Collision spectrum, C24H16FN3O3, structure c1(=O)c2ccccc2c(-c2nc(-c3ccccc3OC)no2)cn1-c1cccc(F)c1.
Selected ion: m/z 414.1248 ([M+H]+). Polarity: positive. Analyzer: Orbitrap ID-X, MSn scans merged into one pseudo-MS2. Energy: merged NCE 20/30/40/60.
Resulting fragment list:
266.0611 100
238.0662 38 C15H9FNO+
183.0606 33
89.0385 10 C7H5+
210.0714 8 C14H9FN+
190.0652 6 C14H8N+
209.0636 4 C14H8FN+
123.0353 4
